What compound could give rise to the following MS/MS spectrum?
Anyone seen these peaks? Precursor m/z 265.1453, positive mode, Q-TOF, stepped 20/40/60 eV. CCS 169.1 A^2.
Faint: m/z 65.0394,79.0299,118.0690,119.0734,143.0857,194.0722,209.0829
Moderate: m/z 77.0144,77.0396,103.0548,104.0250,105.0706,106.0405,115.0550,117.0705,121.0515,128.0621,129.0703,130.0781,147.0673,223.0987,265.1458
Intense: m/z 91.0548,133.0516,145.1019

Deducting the [M+H]+ adduct from the precursor gives 265.1453 - 1.0073 = 264.1380 Da.
Candidate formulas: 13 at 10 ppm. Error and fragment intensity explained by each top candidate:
C16H16N4 +2.0 ppm, 93%
C13H17FN4O -2.3 ppm, 95%
C15H21ClN2 -4.9 ppm, 56%
Result: C16H16N4 (+2.0 ppm, RDBE 11). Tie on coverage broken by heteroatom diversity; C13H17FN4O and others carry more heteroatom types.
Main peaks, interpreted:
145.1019 C11H13+, loss of C5H4N4
133.0516 C6H5N4+, loss of C10H12
117.0705 C9H9+, loss of C7H8N4
115.0550 C9H7+, loss of C7H10N4
106.0405 C5H4N3+, loss of C11H13N
105.0706 C8H9+, loss of C8H8N4
104.0250 C5H2N3+, loss of C11H15N
91.0548 C7H7+, loss of C9H10N4; benzyl/tropylium
77.0144 C4HN2+, loss of C12H16N2
Fragment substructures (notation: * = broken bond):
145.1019 *C1C(c2ccccc2)C1(C)C
133.0516 *C(*)Nc1cnc(C#N)cn1
106.0405 *c1cnc(C#N)cn1
104.0250 *c1cnc(C#N)cn1
Here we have rac-5-{[(1R,3S)-2,2-dimethyl-3-phenylcyclopropyl]amino}pyrazine-2-carbonitrile, C16H16N4, whose SMILES is CC1(C)C(Nc2cnc(C#N)cn2)C1c1ccccc1.
